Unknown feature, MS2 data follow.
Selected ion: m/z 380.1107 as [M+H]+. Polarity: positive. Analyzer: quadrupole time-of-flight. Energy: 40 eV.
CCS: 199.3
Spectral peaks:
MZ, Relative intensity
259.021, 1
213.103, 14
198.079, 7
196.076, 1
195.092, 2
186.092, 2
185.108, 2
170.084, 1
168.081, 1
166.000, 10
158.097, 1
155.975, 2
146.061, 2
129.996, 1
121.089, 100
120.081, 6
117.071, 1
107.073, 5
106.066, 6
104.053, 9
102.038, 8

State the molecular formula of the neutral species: C17H21N3O3S2. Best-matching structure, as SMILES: Cc1ccc(C)c(NC(=O)c2cc(S(=O)(=O)N3CCSCC3)c[nH]2)c1.
